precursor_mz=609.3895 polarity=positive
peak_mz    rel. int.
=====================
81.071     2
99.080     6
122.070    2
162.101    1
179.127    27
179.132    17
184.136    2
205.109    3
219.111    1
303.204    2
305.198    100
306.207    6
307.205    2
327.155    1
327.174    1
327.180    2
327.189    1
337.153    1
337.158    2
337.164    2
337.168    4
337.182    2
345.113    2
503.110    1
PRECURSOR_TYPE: [2M+H]+
Theoretical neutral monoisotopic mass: 304.1899
MolecularFormula: C16H24N4O2
Give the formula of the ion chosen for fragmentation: C32H49N8O4+
SMILES: CC1OCCCC1C(=O)N1CCCN(c2cccnn2)CC1
Putative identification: 1-(2-methyloxane-3-carbonyl)-4-(pyridazin-3-yl)-1,4-diazepane
MS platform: Bruker timsTOF Pro 2
Which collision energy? 20/40/60 eV combined
CCS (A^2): 236.7
